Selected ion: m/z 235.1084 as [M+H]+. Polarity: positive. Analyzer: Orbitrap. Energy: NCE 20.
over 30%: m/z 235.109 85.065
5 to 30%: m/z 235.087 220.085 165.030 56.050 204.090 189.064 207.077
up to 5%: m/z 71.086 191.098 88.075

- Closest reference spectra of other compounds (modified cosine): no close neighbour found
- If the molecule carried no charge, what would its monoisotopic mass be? 234.1004
- Based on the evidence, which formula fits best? C12H14N2O3
- Label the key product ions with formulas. 220.085 C11H12N2O3+; 207.077 C10H11N2O3+; 204.090 C11H12N2O2+; 165.030 C7H5N2O3+; 71.086 C5H11+
- Detected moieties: carboxylic acid; pyridine
- Best-matching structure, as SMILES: CC(C)(C)Cc1noc2ncc(C(=O)O)cc12
- Can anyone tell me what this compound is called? 3-(2,2-dimethylpropyl)-[1,2]oxazolo[5,4-b]pyridine-5-carboxylic acid
